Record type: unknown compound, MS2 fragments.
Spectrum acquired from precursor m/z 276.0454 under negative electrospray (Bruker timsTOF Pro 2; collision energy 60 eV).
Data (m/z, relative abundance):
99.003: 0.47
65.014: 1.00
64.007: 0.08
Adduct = [M-H]-
Neutral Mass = 277.0521
Precursor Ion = C12H10N3O3S-
Fragments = 99.003 C3H3N2S-
Formula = C12H11N3O3S
Groups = urea, benzene ring, thiazole
Smiles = O=C(NCc1ccc2c(c1)OCO2)Nc1nccs1
